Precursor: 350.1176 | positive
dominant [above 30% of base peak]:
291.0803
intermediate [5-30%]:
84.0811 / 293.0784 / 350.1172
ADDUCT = [M+H]+
FORMULA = C16H19N3O4S
SMILES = CNC(=O)C1CCCCN1S(=O)(=O)c1ccccc1-c1ccno1
INSTRUMENT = Bruker timsTOF Pro 2
COLLISION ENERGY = 20 eV
CCS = 170.2
